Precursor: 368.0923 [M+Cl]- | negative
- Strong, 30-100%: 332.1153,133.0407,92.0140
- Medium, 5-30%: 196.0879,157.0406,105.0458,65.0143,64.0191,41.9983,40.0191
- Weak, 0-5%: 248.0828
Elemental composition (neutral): C18H15N5O2
Assign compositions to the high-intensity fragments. 332.1153 C18H14N5O2-; 133.0407 C7H5N2O-; 105.0458 C6H5N2-; 65.0143 C3HN2-; 64.0191 C4H2N-; 41.9983 CNO-
What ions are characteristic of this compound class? 41.9983 = cyanate
Structural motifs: amide; benzene ring; furan; pyrazole
Translate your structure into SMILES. Cc1ccn(-c2cccc(NC(=O)c3cc(-c4ccoc4)n[nH]3)c2)n1
MS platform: Orbitrap ID-X, MSn scans merged into one pseudo-MS2
Collision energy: NCE 15/20/40/60 merged
